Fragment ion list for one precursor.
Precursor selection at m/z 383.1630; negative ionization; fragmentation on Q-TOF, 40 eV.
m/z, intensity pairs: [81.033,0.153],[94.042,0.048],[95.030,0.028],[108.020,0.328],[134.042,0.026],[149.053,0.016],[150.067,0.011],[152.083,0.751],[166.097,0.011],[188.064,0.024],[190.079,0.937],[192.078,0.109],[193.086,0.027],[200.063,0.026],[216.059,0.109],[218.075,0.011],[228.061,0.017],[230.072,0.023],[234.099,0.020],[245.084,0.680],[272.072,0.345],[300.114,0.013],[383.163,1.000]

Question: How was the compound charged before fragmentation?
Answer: [M-H]-
Question: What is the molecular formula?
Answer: C19H21FN6O2
Question: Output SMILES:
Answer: O=C(Cn1nc2n(c1=O)CCCCC2)Nc1ccnn1Cc1ccc(F)cc1
